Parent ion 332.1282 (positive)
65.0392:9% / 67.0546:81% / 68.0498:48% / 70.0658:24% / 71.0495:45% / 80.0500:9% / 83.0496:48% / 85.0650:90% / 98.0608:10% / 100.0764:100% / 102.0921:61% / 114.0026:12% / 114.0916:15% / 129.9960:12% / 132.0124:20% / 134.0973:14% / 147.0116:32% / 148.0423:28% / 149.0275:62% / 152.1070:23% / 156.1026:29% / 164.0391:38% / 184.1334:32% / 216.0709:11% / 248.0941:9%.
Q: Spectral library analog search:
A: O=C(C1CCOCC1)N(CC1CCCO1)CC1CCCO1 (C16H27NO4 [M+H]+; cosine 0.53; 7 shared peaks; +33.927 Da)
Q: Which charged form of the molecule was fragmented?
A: [M+H]+
Q: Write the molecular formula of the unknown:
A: C13H21N3O5S
Q: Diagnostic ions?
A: 70.0658 = pyrrolinium (proline/pyrrolidine immonium)
Q: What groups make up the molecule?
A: methoxy, sulfonamide, pyrrolidine
Q: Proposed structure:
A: COC1CC(c2nc(C)no2)N(S(=O)(=O)CC2CCCO2)C1
Q: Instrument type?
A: Bruker timsTOF Pro 2
Q: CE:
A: 40 eV
Q: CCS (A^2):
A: 165.9
